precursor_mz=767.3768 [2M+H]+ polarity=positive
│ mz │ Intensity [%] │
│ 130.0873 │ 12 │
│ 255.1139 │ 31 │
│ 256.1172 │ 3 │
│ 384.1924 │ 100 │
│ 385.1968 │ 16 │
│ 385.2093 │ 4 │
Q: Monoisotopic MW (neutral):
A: 383.1845
Q: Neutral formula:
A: C21H25N3O4
Q: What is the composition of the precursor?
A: C42H51N6O8+
Q: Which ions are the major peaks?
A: 384.1924 C21H26N3O4+; 255.1139 C15H15N2O2+; 130.0873 C6H12NO2+
Q: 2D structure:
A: Cc1cccc(Oc2cc(CNC(=O)N3CC4COCC(C3)O4)ccn2)c1C
Q: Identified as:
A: N-{[2-(2,3-dimethylphenoxy)pyridin-4-yl]methyl}-3,9-dioxa-7-azabicyclo[3.3.1]nonane-7-carboxamide
Q: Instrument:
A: Bruker timsTOF Pro 2
Q: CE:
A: 60 eV
Q: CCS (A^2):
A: 269.5
